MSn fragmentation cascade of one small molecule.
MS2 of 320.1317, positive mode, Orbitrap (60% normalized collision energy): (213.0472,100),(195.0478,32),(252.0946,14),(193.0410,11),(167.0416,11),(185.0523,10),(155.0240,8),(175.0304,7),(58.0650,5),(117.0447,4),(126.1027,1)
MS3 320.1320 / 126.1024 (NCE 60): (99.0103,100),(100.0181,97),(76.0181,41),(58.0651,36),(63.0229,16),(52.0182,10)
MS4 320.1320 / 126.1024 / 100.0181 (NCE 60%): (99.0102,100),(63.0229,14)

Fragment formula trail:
C15H16F2N5O+, minus C9H4F2N2O gives C6H12N3+
ADDUCT	[M+H]+
FORMULA	C15H15F2N5O
SMILES	CN(CCn1cccn1)C(=O)c1cccc2[nH]c(C(F)F)nc12
